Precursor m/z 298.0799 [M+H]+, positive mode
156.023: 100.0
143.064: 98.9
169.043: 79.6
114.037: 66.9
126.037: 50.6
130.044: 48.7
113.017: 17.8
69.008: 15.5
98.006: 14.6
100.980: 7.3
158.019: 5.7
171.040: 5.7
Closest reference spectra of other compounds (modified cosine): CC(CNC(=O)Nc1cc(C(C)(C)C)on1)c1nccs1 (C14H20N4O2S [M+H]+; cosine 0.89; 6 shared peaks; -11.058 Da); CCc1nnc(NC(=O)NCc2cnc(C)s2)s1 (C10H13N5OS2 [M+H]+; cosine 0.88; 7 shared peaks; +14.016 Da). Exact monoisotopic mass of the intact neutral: 297.0718. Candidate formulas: C11H21ClNO2PS (+2.4 ppm), C11H15N5OS2 (+2.8 ppm), C8H13F2N5O3S (+6.4 ppm); 46 CHNOPSFCl formulas within 10 ppm. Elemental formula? C11H15N5OS2. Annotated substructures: urea; thiazole. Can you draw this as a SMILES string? CCc1nnc(NC(=O)NCC(C)c2nccs2)s1. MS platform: Bruker timsTOF Pro 2. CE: 20/40/60 eV combined. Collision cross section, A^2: 165.3.
